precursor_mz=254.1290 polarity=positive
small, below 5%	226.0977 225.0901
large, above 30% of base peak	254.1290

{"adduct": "[M+H]+", "formula": "C15H15N3O", "neutral_losses": "C2H4 (ethylene) to 226.0977", "class": "Quinolines and derivatives / Benzoquinolines", "name": "Ethacridine", "smiles": "CCOc1ccc2nc3cc(N)ccc3c(N)c2c1", "instrument": "Orbitrap ID-X", "collision_energy": "20% (normalized)"}
